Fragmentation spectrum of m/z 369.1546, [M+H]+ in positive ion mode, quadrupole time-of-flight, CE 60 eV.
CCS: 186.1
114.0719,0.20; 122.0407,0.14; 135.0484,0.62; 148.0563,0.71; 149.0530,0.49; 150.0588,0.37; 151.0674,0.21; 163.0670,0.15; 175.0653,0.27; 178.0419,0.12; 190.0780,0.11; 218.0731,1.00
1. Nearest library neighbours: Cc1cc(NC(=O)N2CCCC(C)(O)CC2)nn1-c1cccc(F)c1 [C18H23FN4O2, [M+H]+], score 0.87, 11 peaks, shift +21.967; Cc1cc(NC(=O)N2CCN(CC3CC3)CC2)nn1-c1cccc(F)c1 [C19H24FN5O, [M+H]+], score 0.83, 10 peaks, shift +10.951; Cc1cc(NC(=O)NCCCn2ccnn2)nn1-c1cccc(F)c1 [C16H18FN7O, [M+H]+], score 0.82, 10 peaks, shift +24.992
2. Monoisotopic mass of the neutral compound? 368.1460
3. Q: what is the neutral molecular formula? C17H19F3N4O2
4. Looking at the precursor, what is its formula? C17H20F3N4O2+
5. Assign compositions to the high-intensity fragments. 175.0653 C10H8FN2+; 163.0670 C9H8FN2+; 151.0674 C5H9F2N2O+; 149.0530 C5H7F2N2O+; 114.0719 C6H9FN+
6. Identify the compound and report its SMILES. Cc1cc(NC(=O)N2CCC(F)(F)C(CO)C2)nn1-c1cccc(F)c1
